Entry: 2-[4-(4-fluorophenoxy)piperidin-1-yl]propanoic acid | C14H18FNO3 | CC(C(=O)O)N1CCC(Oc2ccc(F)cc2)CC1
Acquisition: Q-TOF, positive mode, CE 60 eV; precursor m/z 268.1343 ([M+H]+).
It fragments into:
67.053 ... 2.9% "C5H7+"
68.050 ... 15.5% "C4H6N+"
69.057 ... 10.9% "C4H7N+"
69.070 ... 2.9% "C5H9+"
70.066 ... 4.6% "C4H8N+"
80.050 ... 2.7% "C5H6N+"
81.057 ... 3.9% "C5H7N+"
82.065 ... 14.3% "C5H8N+"
84.080 ... 22.7% "C5H10N+"
94.065 ... 7.6% "C6H8N+"
95.029 ... 4.3% "C6H4F+"
96.081 ... 100.0% "C6H10N+"
109.045 ... 8.7% "C7H6F+"
110.097 ... 19.9% "C7H12N+"
112.112 ... 79.7% "C7H14N+"
125.039 ... 2.2%
